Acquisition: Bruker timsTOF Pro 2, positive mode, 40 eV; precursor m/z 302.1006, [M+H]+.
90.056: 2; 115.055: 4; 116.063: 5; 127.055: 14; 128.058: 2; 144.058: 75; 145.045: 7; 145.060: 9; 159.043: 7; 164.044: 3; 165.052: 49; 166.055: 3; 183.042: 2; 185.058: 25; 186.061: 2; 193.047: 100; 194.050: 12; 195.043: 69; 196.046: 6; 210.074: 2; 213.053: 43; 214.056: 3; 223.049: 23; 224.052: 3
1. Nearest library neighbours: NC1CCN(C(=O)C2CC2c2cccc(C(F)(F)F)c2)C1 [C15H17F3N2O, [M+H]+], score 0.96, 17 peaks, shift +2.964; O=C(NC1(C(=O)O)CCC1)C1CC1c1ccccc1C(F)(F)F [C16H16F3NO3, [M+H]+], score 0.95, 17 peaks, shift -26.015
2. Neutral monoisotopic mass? 301.0926
3. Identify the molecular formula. C14H14F3NO3
4. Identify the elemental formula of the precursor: C14H15F3NO3+
5. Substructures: carboxylic acid, amide, benzene ring, trifluoromethyl
6. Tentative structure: O=C(O)CCNC(=O)C1CC1c1cccc(C(F)(F)F)c1
7. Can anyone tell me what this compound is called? 3-({2-[3-(trifluoromethyl)phenyl]cyclopropyl}formamido)propanoic acid
